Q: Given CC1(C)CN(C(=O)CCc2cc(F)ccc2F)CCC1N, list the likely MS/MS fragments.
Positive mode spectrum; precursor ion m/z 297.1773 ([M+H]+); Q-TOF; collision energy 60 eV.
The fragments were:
[70.0662;0.03,74.0160;0.02,75.0237;0.17,83.0861;0.17,91.0544;0.03,95.0295;0.05,95.0855;0.03,96.0809;0.03,101.0396;1.00,112.1126;0.28,115.0355;0.02,121.0456;0.69,127.0359;0.42,129.0457;0.12,138.0912;0.03,141.0516;0.33]
CCS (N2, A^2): 164.8
